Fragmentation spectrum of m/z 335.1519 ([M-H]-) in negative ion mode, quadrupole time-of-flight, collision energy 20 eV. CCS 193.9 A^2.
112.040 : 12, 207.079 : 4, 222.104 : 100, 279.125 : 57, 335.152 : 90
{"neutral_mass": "336.1586", "formula": "C19H20N4O2", "name": "N-({[4-(1-methyl-1H-1,3-benzodiazol-2-yl)phenyl]carbamoyl}methyl)propanamide", "smiles": "CCC(=O)NCC(=O)Nc1ccc(-c2nc3ccccc3n2C)cc1"}
